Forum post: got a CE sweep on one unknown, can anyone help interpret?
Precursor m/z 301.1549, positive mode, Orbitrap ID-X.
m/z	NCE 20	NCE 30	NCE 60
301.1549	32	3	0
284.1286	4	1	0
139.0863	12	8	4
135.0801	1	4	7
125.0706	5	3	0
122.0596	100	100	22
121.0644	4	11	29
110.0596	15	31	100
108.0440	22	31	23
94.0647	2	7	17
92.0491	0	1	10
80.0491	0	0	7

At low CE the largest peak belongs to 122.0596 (C7H8NO+); by high CE, 110.0596 (C6H8NO+) is largest.
{"adduct": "[M+H]+", "fragments": "139.0863 C7H11N2O+; 122.0596 C7H8NO+; 121.0644 C8H9O+; 110.0596 C6H8NO+; 108.0440 C6H6NO+; 94.0647 C6H8N+", "formula": "C17H20N2O3", "smiles": "COc1ccc(CCC(=O)NCc2cccnc2OC)cc1"}
